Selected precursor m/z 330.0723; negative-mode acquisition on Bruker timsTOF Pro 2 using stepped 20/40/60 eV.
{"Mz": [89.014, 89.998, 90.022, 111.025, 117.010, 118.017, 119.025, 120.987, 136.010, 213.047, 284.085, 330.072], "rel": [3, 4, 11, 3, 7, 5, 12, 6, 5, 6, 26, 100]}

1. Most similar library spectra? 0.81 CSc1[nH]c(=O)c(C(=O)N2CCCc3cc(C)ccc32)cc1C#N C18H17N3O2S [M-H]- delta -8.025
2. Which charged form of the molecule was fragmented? [M-H]-
3. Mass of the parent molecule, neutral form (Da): 331.0791
4. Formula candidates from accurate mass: C16H14FN3O2S (+1.5 ppm), C14H16F2NO4P (+3.2 ppm), C13H13ClF3N5 (-4.8 ppm), C11H14F5N3OS (+5.4 ppm), C11H9N9O4 (+5.5 ppm); 72 CHNOPSFCl formulas within 10 ppm
5. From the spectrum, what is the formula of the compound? C16H14FN3O2S
6. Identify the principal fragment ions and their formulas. 284.085 C15H11FN3O2-; 136.010 C6H4N2S-; 120.987 C5HN2S-; 119.025 C6H3N2O-; 118.017 C6H2N2O-; 117.010 C6HN2O-; 90.022 C5H2N2-; 89.014 C5HN2-
7. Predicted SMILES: CCN(C(=O)c1cc(C#N)c(SC)[nH]c1=O)c1ccc(F)cc1
